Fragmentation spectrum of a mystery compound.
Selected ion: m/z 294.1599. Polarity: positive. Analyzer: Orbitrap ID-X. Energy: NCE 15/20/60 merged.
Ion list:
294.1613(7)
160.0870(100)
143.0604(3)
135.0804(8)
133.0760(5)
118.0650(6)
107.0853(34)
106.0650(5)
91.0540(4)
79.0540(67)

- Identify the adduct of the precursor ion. [M+H]+
- What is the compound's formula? C18H19N3O
- Proposed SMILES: O=C(Nc1[nH]ncc1-c1ccccc1)C1CC2C=CC1CC2
